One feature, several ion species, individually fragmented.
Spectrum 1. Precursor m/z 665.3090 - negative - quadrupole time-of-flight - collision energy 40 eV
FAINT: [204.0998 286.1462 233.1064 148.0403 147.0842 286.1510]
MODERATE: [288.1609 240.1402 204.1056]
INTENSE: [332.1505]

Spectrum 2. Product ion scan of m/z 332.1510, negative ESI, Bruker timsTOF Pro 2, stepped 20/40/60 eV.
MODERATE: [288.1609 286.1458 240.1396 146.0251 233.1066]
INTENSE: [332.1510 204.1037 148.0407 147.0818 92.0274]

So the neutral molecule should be 333.1581 from 665.3090 as [2M-H]-; 333.1583 from 332.1510 as [M-H]-.
Q: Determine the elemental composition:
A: C18H23NO5
Q: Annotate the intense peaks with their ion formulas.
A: from the [2M-H]- precursor, 332.1505 C18H22NO5-; 288.1609 C17H22NO3-; 240.1402 C16H18NO-
Q: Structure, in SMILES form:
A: O=C(O)CN(C(=O)c1ccc(OCC2CC2)cc1)C1CCOCC1
